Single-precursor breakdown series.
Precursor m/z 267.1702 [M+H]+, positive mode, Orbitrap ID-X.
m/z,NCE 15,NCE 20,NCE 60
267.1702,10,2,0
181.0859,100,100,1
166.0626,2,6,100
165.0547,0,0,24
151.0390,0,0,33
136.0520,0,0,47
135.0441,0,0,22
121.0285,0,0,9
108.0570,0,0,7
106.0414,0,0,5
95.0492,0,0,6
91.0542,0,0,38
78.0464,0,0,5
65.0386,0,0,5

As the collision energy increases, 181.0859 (C10H13O3+) gives way to 166.0626 (C9H10O3+) as the dominant ion.
{"formula": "C14H22N2O3", "class": "Phenylmethylamines", "name": "Trimetazidine", "smiles": "COc1ccc(CN2CCNCC2)c(OC)c1OC"}
